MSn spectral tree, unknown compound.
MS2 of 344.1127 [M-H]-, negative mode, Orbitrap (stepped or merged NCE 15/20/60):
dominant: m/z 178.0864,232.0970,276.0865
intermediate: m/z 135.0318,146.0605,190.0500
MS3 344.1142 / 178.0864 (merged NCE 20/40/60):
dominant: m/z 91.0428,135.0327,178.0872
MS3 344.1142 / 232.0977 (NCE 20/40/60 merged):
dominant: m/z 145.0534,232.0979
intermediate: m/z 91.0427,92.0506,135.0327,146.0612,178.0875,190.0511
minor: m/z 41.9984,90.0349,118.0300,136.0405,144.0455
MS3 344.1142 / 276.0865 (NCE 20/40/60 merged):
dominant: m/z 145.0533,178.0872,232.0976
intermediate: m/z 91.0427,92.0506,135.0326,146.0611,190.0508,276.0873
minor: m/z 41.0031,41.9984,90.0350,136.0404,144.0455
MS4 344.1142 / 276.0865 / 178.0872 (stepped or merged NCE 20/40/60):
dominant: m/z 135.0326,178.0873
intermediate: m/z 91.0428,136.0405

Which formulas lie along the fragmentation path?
C18H18NO6-, minus C8H6O4 gives C10H12NO2-
C18H18NO6-, minus C5H4O3 gives C13H14NO3-
C18H18NO6-, minus C4H4O gives C14H14NO5-, minus C4H2O3 gives C10H12NO2-
State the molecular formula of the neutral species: C18H19NO6. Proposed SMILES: C(=O)(O)C1C2C=CC(O2)C1C(=O)Nc1ccc(C(=O)OCCC)cc1.
